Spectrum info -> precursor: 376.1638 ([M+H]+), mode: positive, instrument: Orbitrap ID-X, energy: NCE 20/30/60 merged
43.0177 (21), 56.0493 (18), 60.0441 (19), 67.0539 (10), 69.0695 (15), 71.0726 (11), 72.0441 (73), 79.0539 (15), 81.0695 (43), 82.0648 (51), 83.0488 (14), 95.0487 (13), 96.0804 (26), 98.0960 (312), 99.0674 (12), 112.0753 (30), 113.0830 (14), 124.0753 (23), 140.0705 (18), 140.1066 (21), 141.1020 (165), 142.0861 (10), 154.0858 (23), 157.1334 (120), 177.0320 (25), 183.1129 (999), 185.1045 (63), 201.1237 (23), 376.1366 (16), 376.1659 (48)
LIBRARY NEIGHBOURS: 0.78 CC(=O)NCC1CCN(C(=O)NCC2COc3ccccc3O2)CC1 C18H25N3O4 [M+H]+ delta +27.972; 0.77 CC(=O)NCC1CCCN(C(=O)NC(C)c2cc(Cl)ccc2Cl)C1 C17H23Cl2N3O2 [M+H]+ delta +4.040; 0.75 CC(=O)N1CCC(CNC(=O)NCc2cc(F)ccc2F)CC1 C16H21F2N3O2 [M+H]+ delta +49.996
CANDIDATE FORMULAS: C22H24ClF2N (0.0 ppm), C17H21F4N3O2 (-1.2 ppm), C14H25N5O5S (-3.0 ppm); 43 CHNOPSFCl formulas within 5 ppm
FORMULA: C17H21F4N3O2
SMILES: FC(F)(F)c1cc(F)ccc1CNC(=O)N1CCC(CNC(C)=O)CC1
